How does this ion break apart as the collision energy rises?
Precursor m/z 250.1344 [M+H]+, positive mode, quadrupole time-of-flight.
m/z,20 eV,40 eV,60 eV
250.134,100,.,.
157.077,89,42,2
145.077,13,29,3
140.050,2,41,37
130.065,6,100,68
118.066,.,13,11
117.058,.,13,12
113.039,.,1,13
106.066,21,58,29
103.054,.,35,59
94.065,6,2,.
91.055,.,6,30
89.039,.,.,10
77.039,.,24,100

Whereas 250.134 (C16H16N3+) is the most intense fragment under gentle conditions, 77.039 (C6H5+) prevails under harsh ones.
Q: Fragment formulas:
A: 157.077 C10H9N2+, 145.077 C9H9N2+, 140.050 C10H6N+, 106.066 C7H8N+, 91.055 C7H7+, 77.039 C6H5+
Q: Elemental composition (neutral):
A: C16H15N3
Q: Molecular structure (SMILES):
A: c1ccc(NCc2c[nH]nc2-c2ccccc2)cc1
